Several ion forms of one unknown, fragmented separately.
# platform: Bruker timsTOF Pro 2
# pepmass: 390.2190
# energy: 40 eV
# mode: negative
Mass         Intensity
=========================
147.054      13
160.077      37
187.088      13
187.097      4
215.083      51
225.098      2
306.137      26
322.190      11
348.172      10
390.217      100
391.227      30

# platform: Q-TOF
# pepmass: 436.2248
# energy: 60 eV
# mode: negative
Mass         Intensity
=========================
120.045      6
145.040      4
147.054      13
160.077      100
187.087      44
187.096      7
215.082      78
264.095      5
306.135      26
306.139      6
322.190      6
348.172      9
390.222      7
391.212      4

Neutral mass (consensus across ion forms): 391.2263 from 390.2190 as [M-H]-, 391.2266 from 436.2248 as [M+HCOO]-
formula: C24H29N3O2
fragments: from the [M+HCOO]- precursor, 348.172 C21H22N3O2-, 215.082 C12H11N2O2-, 187.087 C11H11N2O-, 160.077 C10H10NO-, 147.054 C8H7N2O-
smiles: N(C(=O)C1CC1)c1cccc(CNC(=O)c2ccc(CN3CCCCC3)cc2)c1
